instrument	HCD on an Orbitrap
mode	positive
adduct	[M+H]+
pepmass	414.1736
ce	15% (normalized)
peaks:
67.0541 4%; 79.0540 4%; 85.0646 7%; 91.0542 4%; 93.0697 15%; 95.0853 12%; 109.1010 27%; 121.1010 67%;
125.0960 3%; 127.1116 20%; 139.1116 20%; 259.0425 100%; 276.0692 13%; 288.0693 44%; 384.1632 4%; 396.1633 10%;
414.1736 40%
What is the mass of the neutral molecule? 413.1661. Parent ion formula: C23H28NO4S+. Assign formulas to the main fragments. 288.0693 C15H14NO3S+; 276.0692 C14H14NO3S+; 259.0425 C14H11O3S+; 139.1116 C9H15O+; 127.1116 C8H15O+; 121.1010 C9H13+; 109.1010 C8H13+; 93.0697 C7H9+. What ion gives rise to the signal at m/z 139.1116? C9H15O+. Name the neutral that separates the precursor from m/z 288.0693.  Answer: C8H14O. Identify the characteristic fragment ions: 91.0542 = benzyl/tropylium. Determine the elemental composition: C23H27NO4S. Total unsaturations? 11. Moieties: amide, benzene ring. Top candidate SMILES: c1cccc(CS(=O)(=O)c2cccc(C(=O)NCC3(C)CCOC3C3CC3)c2)c1.
